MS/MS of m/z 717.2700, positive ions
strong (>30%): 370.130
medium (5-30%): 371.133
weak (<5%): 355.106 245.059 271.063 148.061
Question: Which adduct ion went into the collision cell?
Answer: [2M+Na]+
Question: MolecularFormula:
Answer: C18H22ClN3O2
Question: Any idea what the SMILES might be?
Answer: Cc1nn(C)c(C)c1OCC(=O)N1CCC(c2ccc(Cl)cc2)C1
Question: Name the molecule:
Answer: 1-[3-(4-chlorophenyl)pyrrolidin-1-yl]-2-[(1,3,5-trimethyl-1H-pyrazol-4-yl)oxy]ethan-1-one
Question: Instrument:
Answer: Bruker timsTOF Pro 2
Question: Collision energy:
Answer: 20/40/60 eV combined
Question: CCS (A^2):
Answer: 281.0
